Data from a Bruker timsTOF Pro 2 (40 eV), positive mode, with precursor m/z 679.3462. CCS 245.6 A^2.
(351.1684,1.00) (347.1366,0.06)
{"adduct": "[2M+Na]+", "neutral_mass": "328.1787", "formula": "C19H24N2O3", "precursor_ion": "C38H48N4NaO6+", "fragments": "351.1684 C19H24N2NaO3+"}
